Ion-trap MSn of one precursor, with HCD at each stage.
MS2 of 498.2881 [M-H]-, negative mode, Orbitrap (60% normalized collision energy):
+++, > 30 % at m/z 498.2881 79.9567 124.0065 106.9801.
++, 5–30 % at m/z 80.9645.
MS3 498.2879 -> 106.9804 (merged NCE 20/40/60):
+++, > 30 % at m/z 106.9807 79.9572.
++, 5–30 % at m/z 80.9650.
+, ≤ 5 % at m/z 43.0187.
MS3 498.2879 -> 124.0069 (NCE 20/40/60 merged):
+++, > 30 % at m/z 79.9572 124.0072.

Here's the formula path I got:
C26H44NO6S- -(C24H41NO3)-> C2H3O3S-
C26H44NO6S- -(C24H38O3)-> C2H6NO3S-
Question: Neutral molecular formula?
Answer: C26H45NO6S
Question: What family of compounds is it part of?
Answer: Bile acids, alcohols and derivatives
Question: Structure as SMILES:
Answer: CC(CCC(=O)NCCS(=O)(=O)O)C1CCC2C3C(O)CC4CC(O)CCC4(C)C3CCC12C
Question: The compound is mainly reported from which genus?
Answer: Homo
